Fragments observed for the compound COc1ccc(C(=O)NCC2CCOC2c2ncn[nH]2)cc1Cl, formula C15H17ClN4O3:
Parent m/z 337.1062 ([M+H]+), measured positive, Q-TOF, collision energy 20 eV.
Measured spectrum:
INTENSE [above 30% of base peak]: 169.006 [C8H6ClO2+] 337.107 [C15H18ClN4O3+]. MODERATE [5-30%]: 122.072 140.083 [C6H10N3O+] 152.083 [C7H10N3O+].
